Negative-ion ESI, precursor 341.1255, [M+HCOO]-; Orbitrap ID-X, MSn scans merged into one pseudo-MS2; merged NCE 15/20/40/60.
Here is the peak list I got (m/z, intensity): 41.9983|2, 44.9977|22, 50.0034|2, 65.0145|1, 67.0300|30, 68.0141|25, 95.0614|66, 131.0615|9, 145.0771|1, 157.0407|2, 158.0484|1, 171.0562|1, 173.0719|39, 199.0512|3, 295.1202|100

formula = C16H16N4O2
smiles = CCn1cc(C(=O)Nc2cc(-c3ncco3)ccc2C)cn1
